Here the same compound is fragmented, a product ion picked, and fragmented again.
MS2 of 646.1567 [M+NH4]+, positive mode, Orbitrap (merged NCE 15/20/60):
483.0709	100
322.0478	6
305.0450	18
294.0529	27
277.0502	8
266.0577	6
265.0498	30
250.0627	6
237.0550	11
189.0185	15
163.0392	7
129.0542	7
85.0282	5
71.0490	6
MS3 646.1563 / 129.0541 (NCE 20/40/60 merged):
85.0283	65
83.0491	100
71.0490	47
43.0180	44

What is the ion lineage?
C33H28NO13+, minus C27H19NO10 gives C6H9O3+
Formula: C33H24O13
Class: Coumarins and derivatives / Coumarin glycosides
Smiles: CC1OC(Oc2ccc3ccc(=O)oc3c2-c2c(O)ccc3cc(Oc4ccc5ccc(=O)oc5c4)c(=O)oc23)C(O)C(O)C1O
Name: Edgeworoside A
Main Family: Thymelaeaceae
